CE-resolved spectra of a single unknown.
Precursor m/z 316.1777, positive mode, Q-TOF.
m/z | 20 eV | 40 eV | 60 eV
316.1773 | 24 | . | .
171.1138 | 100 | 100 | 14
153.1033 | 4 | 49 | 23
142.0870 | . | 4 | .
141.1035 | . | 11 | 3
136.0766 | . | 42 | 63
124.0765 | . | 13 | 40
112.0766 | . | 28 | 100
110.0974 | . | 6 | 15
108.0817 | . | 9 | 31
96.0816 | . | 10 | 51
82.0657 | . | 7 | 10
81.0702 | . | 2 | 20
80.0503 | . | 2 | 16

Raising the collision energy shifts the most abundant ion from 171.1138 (C8H15N2O2+) to 112.0766 (C6H10NO+).
adduct	[M+H]+
fragments	171.1138 C8H15N2O2+, 153.1033 C8H13N2O+, 141.1035 C7H13N2O+, 136.0766 C8H10NO+, 124.0765 C7H10NO+, 112.0766 C6H10NO+, 110.0974 C7H12N+, 108.0817 C7H10N+
formula	C16H21N5O2
smiles	C(N)(=O)CC1(O)CCCN(Cc2nncn2-c2ccccc2)C1
